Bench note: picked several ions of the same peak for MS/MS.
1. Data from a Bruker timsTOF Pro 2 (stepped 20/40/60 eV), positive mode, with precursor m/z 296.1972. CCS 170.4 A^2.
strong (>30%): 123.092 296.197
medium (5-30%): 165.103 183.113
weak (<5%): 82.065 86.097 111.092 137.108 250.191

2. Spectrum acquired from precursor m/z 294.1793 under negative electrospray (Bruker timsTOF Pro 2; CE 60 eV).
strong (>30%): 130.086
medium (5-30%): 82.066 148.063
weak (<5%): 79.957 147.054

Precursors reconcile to 295.1899 from 296.1972 as [M+H]+; 295.1866 from 294.1793 as [M-H]-.
- Composition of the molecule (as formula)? C15H25N3O3
- Give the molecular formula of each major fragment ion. from the [M-H]- precursor, 148.063 C8H8N2O-, 147.054 C8H7N2O-, 130.086 C6H12NO2-, 82.066 C5H8N-
- Deduced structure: c1(CCC(=O)NC(CC(C)C)C(=O)O)c(C)nn(C)c1C
- Which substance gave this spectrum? 4-methyl-2-[3-(1,3,5-trimethyl-1H-pyrazol-4-yl)propanamido]pentanoic acid
